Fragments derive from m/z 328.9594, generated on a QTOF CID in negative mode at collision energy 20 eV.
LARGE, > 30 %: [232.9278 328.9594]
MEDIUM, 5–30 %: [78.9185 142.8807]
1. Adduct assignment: [M-H]-
2. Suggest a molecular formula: C11H11BrN2O3S
3. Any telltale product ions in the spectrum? 78.9185 = bromide
4. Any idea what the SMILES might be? Cc1ccc(Br)c(S(=O)(=O)Nc2cc(C)on2)c1
